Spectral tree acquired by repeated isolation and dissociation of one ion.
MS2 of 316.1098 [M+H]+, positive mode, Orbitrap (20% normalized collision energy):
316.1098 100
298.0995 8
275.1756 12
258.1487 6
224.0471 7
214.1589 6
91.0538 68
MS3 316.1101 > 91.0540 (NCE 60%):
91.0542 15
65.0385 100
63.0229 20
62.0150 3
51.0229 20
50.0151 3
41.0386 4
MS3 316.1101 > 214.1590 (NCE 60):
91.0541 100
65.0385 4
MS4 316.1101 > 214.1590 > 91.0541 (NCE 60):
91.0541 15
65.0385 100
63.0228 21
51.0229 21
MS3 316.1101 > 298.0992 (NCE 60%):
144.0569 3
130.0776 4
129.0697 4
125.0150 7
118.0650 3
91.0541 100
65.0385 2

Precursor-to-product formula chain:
C18H19ClNO2+ -(C11H12ClNO2)-> C7H7+
C18H19ClNO2+ -(H2O)-> C18H17ClNO+
Question: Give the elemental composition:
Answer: C18H18ClNO2
Question: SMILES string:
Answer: O=C(O)C1CN(Cc2ccccc2)CC1c1ccc(Cl)cc1
Question: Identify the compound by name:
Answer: Trans-1-benzyl-4-(4-chlorophenyl)pyrrolidine-3-carboxylic acid
